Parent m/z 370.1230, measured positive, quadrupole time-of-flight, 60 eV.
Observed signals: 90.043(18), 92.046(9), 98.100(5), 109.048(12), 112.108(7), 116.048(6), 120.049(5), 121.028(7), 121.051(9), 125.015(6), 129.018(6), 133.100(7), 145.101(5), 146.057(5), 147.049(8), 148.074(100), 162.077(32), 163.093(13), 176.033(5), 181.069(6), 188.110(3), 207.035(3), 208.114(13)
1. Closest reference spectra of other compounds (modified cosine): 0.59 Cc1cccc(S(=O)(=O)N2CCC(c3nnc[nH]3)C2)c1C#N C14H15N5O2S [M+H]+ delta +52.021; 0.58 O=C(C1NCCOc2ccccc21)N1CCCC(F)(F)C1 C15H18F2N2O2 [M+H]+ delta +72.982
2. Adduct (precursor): [M+Na]+
3. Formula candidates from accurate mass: C14H25N3O3S2 (+0.1 ppm), C13H21N3O8 (+2.6 ppm), C12H16F3N7O2 (+5.8 ppm), C17H18F5NO (+8.4 ppm); 66 CHNOPSFCl formulas within 10 ppm
4. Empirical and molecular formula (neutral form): C14H25N3O3S2
5. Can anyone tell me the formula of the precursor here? C14H25N3NaO3S2+
6. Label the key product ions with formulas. 162.077 C7H11N2NaO+, 148.074 C7H11NNaO+, 92.046 C4H7NNa+
7. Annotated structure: CC1CCCCN1S(=O)(=O)N1CSCC1C(=O)N1CCCC1
8. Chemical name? 2-methyl-1-{[4-(pyrrolidine-1-carbonyl)-1,3-thiazolidin-3-yl]sulfonyl}piperidine
